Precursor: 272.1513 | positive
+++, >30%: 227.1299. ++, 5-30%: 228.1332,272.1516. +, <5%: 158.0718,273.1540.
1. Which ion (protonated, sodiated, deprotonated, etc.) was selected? [M+H]+
2. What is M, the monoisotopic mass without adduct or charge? 271.1433
3. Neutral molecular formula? C14H17N5O
4. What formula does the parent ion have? C14H18N5O+
5. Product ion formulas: 227.1299 C13H15N4+, 158.0718 C9H8N3+
6. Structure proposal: NC(=O)C1CCCN1Cc1ncn(-c2ccccc2)n1
7. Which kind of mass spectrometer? Bruker timsTOF Pro 2
8. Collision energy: 20 eV
9. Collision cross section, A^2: 164.5
